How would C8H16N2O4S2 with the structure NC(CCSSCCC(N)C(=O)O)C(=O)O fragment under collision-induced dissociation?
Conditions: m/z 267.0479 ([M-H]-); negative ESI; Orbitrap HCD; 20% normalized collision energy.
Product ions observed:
<pre>
72.009; 0.59 C2H2NO2-
88.022; 0.10 C3H6NS-
114.985; 0.41 C4H3O2S-
132.012; 1.00 C4H6NO2S-
134.028; 0.58 C4H8NO2S-
</pre>
